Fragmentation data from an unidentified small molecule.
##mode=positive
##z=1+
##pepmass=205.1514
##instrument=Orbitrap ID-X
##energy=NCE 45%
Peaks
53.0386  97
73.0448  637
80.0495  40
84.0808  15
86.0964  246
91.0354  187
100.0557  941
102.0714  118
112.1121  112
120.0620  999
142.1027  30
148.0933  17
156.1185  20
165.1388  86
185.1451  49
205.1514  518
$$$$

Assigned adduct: [M+H]+. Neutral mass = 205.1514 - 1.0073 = 204.1441 Da.
Tolerance 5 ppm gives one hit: C10H18F2N2, mass error +1.6 ppm, RDBE 2.
Fragment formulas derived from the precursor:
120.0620 C5H8F2N+, loss of piperidine (C5H11N)
100.0557 C5H7FN+, loss of C5H12FN
91.0354 C4H5F2+, loss of C6H14N2
86.0964 C5H12N+, loss of C5H7F2N
73.0448 C4H6F+, loss of C6H13FN2
Annotated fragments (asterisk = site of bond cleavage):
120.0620 *C1CCNCC1(F)F
86.0964 *N1CCCCC1
Identified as 3',3'-Difluoro-1,4'-bipiperidine (C10H18F2N2); SMILES: FC1(F)CNCCC1N1CCCCC1
